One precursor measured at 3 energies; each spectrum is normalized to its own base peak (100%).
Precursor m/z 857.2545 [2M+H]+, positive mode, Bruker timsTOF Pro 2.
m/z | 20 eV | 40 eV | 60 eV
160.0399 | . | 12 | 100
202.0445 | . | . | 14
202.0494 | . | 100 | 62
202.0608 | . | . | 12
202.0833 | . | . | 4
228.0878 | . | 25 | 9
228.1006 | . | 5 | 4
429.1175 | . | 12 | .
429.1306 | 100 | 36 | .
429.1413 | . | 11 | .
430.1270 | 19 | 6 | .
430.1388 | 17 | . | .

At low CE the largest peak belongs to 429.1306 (C22H17N6O4+); by high CE, 160.0399 (C9H6NO2+) is largest.
Molecular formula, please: C22H16N6O4
Structure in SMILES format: O=C(CCN1C(=O)c2ccccc2C1=O)Nc1ccc(-n2ncc3c(=O)[nH]cnc32)cc1
